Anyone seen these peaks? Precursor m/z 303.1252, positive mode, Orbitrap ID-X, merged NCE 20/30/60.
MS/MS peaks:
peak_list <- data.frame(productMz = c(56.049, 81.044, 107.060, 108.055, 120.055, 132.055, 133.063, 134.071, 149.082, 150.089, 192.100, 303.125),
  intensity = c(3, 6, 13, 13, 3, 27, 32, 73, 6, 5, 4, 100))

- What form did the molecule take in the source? [M+H]+
- Anyone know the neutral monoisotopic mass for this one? 302.1179
- Major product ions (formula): 134.071 C7H8N3+; 133.063 C7H7N3+; 132.055 C7H6N3+; 108.055 C5H6N3+; 107.060 C6H7N2+
- Interpret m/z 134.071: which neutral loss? C8H8FNO2
- Provide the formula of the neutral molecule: C15H15FN4O2
- Structure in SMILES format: O=C(COc1ccc(F)cc1)NC1CN(c2cnccn2)C1
